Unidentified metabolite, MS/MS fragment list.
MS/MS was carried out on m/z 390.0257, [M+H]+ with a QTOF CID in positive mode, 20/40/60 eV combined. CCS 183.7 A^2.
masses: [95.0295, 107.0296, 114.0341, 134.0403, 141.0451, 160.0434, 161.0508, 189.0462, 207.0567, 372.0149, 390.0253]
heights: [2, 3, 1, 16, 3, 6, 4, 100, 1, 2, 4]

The [M+H]+ assignment implies a neutral mass of 390.0257 - 1.0073 = 389.0184 Da.
The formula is C17H13BrFN3O2 (+2.3 ppm, RDBE 12).
Which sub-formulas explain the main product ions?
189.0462 C10H6FN2O+, loss of C7H8BrNO
161.0508 C9H6FN2+, loss of C8H8BrNO2
160.0434 C9H5FN2+, loss of C8H9BrNO2
141.0451 C9H5N2+, loss of C8H9BrFNO2
Fragment-to-structure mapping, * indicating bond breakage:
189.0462 *C(=O)c1ccn(-c2ccc(F)cc2)n1
161.0508 *c1ccn(-c2ccc(F)cc2)n1
160.0434 *c1ccn(-c2ccc(F)cc2)n1
141.0451 *c1ccc(-n2ccc(*)n2)cc1
Pretty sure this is N-(5-bromo-2-methoxyphenyl)-1-(4-fluorophenyl)-1H-pyrazole-3-carboxamide, C17H13BrFN3O2, SMILES COc1ccc(Br)cc1NC(=O)c1ccn(-c2ccc(F)cc2)n1.
